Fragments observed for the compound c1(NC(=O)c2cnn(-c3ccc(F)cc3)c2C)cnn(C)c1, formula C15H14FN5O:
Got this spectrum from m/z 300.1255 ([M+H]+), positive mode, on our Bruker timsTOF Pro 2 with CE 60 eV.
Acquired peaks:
intense (over 30%): 95.0296, 101.0389, 107.0296, 134.0409, 136.0564, 148.0563, 151.0672, 160.0445, 174.0595, 203.0620
moderate (5 to 30%): 75.0239, 110.0408, 122.0405, 128.0500, 147.0414, 163.0435, 173.0512, 175.0670, 202.0542
Collision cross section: 178.4
